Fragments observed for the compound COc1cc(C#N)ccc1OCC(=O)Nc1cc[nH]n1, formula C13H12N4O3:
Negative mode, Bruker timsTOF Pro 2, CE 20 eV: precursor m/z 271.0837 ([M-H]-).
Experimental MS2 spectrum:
strong (>30%): 148.0402
medium (5-30%): 133.0165 198.0548 211.0623 213.0780 271.0834
weak (<5%): 239.0574
